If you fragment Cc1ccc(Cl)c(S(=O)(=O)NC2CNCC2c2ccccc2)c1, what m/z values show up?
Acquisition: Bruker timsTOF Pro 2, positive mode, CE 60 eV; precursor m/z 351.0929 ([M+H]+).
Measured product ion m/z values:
strong (>30%): 128.0627 [C10H8+] 129.0702 [C10H9+] 127.0549 [C10H7+]
medium (5-30%): 91.0550 [C7H7+] 115.0548 [C9H7+] 117.0705 [C9H9+] 130.0676 103.0547 [C8H7+]
